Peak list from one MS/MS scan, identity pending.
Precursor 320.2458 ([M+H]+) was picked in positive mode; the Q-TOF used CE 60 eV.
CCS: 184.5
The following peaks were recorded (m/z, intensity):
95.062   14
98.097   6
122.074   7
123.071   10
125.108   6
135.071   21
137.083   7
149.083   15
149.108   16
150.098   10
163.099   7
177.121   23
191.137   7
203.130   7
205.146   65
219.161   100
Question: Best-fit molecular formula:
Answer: C17H29N5O
Question: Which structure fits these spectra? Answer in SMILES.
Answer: CCN(CC)C(=O)CN(C)c1cc(N2CCCC(C)C2)ncn1
